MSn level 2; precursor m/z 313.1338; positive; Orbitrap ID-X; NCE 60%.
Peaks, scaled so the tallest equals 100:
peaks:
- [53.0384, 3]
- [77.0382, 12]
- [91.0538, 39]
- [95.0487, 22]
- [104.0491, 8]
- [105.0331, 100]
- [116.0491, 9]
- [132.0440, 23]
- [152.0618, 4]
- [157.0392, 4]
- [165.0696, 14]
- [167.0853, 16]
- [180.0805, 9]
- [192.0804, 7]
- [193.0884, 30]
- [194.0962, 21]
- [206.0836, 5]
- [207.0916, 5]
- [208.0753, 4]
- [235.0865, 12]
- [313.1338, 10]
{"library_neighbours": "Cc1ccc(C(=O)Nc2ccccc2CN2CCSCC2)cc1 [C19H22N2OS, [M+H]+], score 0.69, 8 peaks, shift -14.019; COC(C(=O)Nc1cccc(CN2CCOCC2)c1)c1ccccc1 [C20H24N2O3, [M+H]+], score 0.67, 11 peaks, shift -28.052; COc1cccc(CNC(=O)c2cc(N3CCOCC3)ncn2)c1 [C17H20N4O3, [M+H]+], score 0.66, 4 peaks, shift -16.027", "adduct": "[M+H]+", "candidate_formulas": "C21H16N2O (+0.8 ppm), C11H14F2N8O (+2.1 ppm), C11H22F2N4S2 (+3.6 ppm); 20 CHNOPSFCl formulas within 5 ppm", "formula": "C21H16N2O", "smiles": "O=c1n(-c2ccccc2)cc(-c2ccccc2)n1-c1ccccc1"}
